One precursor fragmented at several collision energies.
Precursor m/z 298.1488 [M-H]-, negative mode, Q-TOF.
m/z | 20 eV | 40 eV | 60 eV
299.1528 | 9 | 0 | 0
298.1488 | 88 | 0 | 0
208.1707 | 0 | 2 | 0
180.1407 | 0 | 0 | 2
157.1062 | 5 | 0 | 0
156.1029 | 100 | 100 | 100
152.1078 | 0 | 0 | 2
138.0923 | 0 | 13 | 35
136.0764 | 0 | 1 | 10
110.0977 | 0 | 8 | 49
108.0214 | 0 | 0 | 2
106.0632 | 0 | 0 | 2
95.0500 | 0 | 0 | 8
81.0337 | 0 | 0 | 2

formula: C15H25NO3S
smiles: O=C(O)CCC1CCCCN1C(=O)CC1CCSCC1
